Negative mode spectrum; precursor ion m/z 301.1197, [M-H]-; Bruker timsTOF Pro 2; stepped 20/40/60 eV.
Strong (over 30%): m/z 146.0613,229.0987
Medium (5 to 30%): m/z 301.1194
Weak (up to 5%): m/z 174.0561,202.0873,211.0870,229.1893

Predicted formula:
C16H18N2O4
Which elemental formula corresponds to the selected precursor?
C16H17N2O4-
SMILES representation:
O=C(O)CCN(C(=O)c1ccc2c(c1)CCC(=O)N2)C1CC1
